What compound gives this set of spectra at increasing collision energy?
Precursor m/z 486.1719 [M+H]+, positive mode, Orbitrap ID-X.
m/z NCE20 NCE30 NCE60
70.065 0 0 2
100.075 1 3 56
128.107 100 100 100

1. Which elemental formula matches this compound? C24H25ClFN5O3
2. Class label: Benzodiazines
3. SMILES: C=CC(=O)Nc1cc2c(Nc3ccc(F)c(Cl)c3)ncnc2cc1OCCCN1CCOCC1
4. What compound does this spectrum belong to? Canertinib
